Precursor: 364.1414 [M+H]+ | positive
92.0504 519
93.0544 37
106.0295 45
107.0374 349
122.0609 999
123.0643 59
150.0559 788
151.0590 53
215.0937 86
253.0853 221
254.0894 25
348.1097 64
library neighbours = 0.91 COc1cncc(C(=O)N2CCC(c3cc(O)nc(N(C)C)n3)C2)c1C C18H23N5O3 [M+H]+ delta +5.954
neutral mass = 363.1331
formula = C19H17N5O3
smiles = COc1cncc(-c2nc(-c3cccc(-n4c(C)c[nH]c4=O)c3)no2)c1C
name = 1-{3-[5-(5-methoxy-4-methylpyridin-3-yl)-1,2,4-oxadiazol-3-yl]phenyl}-5-methyl-2,3-dihydro-1H-imidazol-2-one
instrument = Bruker timsTOF Pro 2
collision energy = 40 eV
ccs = 198.5
